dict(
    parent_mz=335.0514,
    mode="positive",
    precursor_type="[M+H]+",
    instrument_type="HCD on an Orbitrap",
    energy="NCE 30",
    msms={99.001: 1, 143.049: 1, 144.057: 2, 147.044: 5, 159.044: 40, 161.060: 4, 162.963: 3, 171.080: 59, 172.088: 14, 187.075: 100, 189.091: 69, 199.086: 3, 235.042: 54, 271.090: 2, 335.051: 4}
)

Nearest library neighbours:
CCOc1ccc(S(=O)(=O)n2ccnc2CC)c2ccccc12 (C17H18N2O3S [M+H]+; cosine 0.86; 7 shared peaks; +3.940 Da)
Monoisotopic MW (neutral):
334.0446
Based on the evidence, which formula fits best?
C15H14N2O3S2
Major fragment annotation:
235.042 C12H11O3S+, 172.088 C12H12O+, 171.080 C12H11O+
Assigned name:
4-ethoxy-N-(1,3-thiazol-2-yl)-1-naphthalenesulfonamide
Compound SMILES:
CCOc1ccc(S(=O)(=O)Nc2nccs2)c2ccccc12
